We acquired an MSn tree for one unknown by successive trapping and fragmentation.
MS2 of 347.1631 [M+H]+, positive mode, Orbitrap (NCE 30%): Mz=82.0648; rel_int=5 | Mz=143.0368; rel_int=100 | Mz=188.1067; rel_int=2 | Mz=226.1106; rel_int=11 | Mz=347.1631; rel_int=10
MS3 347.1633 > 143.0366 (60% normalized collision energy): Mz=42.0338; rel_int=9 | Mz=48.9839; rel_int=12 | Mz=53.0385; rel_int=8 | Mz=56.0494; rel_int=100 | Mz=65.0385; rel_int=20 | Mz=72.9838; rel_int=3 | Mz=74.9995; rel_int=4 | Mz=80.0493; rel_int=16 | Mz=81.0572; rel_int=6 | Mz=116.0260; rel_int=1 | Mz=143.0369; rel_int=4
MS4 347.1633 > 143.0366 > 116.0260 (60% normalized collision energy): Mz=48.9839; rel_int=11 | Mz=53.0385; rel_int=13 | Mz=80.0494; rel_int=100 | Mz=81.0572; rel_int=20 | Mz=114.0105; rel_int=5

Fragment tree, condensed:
C18H24ClN4O+ -(C12H16N2O)-> C6H8ClN2+ -(CHN)-> C5H7ClN+
- So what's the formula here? C18H23ClN4O
- Predicted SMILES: Cc1c(Cl)c(CN2CCC(NC(=O)c3ccccc3)CC2)nn1C
